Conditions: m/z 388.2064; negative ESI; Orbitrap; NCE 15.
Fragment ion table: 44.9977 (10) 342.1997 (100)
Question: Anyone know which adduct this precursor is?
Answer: [M+HCOO]-
Question: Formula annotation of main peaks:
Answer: 342.1997 C17H26F2N3O2-
Question: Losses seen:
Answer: CH2O2 (formic acid from the adduct) to 342.1997
Question: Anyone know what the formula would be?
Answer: C17H27F2N3O2
Question: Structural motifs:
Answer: amide, alcohol, pyrazole
Question: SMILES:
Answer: CC(C)Cn1ncc(C(=O)NCC2(O)CCCCCC2)c1C(F)F
